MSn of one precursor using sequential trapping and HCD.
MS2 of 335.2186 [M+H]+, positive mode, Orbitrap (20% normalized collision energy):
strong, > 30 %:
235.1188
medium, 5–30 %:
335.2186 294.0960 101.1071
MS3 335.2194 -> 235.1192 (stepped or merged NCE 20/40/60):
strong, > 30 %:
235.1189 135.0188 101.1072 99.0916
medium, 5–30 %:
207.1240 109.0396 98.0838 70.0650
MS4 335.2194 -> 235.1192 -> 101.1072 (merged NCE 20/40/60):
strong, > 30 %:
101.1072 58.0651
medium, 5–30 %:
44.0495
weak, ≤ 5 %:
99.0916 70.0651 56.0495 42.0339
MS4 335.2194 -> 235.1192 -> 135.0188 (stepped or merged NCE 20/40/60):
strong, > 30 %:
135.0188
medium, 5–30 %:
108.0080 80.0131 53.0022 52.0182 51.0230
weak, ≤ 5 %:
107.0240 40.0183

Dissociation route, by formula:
C16H27N6O2+ -(C5H12N2)-> C11H15N4O2+ -(C6H2N2O2)-> C5H13N2+
C16H27N6O2+ -(C5H12N2)-> C11H15N4O2+ -(C5H12N2)-> C6H3N2O2+
Suggest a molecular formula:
C16H26N6O2
Structural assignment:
CN1CCN(C(=O)Cc2[nH]ncc2C(=O)N2CCN(C)CC2)CC1
